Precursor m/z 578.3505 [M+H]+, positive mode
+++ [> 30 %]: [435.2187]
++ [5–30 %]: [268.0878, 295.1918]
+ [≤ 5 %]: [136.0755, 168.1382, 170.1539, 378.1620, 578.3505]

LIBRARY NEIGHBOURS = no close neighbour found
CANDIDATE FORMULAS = C33H44FN5O3 (+0.7 ppm), C23H50F3N7O2S2 (+2.2 ppm), C22H46F3N7O7 (+3.7 ppm), C26H55ClF2N3O2PS (+4.0 ppm); 101 CHNOPSFCl formulas within 5 ppm
FORMULA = C33H44FN5O3
CLASS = Benzene and substituted derivatives / Benzoic acids and derivatives
SMILES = CC(C)NC(=O)C1CCC(n2c(NC(=O)c3ccc(F)cc3)nc3ccc(CN4CCC(C(C)(C)O)CC4)cc32)CC1
NAME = Belizatinib
INSTRUMENT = Orbitrap ID-X
COLLISION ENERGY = NCE 30%
